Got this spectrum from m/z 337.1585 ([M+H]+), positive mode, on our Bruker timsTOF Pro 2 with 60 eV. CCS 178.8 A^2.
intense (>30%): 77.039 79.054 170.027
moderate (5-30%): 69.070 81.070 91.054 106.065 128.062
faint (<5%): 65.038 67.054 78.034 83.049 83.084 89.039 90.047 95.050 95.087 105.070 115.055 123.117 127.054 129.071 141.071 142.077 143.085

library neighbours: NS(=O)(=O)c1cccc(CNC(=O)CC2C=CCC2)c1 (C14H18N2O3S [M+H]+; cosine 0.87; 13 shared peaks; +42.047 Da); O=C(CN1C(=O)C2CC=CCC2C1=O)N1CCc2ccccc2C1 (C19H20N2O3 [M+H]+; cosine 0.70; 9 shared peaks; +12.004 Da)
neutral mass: 336.1508
formula: C17H24N2O3S
fragments: 170.027 C7H8NO2S+; 123.117 C9H15+; 106.065 C7H8N+; 91.054 C7H7+; 81.070 C6H9+; 79.054 C6H7+; 77.039 C6H5+; 69.070 C5H9+
groups: amide; sulfonamide; benzene ring
smiles: CC(C)=CC1C(C(=O)NCc2cccc(S(N)(=O)=O)c2)C1(C)C
